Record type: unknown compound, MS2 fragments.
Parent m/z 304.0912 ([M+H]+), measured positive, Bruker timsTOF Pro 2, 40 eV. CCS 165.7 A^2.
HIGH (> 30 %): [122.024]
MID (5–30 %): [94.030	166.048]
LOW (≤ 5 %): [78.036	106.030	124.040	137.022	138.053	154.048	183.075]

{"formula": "C12H12F3N3O3", "groups": "amide, phenol, pyridine, pyrrolidine, trifluoromethyl", "smiles": "NC(=O)C1CN(C(=O)c2ccc(O)nc2)CC1C(F)(F)F"}
